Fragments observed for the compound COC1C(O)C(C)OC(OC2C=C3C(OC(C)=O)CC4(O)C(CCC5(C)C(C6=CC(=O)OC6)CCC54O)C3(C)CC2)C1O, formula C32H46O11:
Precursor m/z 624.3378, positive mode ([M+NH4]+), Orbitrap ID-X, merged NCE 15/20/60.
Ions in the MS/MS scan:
strong (>30%): 369.207 387.218
medium (5-30%): 87.044 143.070 129.055 351.196 85.065 119.085 85.028 161.081
weak (<5%): 83.049 173.097
